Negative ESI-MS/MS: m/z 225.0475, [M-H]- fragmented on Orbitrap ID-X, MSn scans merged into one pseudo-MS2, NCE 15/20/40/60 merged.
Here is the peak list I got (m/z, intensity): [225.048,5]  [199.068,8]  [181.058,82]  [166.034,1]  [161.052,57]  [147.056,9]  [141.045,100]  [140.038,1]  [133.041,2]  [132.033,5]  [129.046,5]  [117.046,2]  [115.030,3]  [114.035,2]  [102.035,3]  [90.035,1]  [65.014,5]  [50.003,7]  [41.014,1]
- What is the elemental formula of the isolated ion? C10H7F2N2O2-
- Which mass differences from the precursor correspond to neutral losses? CO2 (carbon dioxide) to 181.058
- Formula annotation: C10H8F2N2O2
- Structure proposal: Cn1c(C(F)(F)C(=O)O)nc2ccccc21
- What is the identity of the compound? 2,2-difluoro-2-(1-methyl-1H-1,3-benzodiazol-2-yl)acetic acid
